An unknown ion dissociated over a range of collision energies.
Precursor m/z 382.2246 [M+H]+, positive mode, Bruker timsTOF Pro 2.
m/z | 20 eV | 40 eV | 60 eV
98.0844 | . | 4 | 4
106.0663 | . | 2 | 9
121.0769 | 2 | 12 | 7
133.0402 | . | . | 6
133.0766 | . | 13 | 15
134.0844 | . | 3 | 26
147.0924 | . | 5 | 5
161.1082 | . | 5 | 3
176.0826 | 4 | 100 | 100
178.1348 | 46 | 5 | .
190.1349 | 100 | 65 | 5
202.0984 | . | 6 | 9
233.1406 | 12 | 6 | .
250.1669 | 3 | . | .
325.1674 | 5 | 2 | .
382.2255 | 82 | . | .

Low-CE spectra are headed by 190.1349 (C11H16N3+); high-CE spectra are headed by 176.0826 (C9H10N3O+).
1. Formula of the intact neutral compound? C21H27N5O2
2. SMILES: CN1CCN(c2ccc(CNC(=O)NC3c4ccccc4CC3O)cn2)CC1
